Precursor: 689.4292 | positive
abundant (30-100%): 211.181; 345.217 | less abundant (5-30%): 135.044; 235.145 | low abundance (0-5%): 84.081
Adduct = [2M+H]+
Formula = C20H28N2O3
Precursor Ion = C40H57N4O6+
Name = N-[1-(2-hydroxy-5-methylbenzoyl)piperidin-4-yl]cyclohexanecarboxamide
Smiles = Cc1ccc(O)c(C(=O)N2CCC(NC(=O)C3CCCCC3)CC2)c1
Instrument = Bruker timsTOF Pro 2
Collision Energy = 40 eV
Ccs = 266.7
